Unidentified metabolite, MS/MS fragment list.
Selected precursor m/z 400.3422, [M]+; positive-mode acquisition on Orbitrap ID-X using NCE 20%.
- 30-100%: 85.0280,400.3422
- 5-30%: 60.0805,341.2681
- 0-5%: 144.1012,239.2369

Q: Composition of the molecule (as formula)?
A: C23H46NO4+
Q: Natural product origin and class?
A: Fatty acids / Fatty esters
Q: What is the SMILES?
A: CCCCCCCCCCCCCCCC(=O)OC(CC(=O)O)C[N+](C)(C)C
Q: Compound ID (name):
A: L-Palmitoylcarnitine
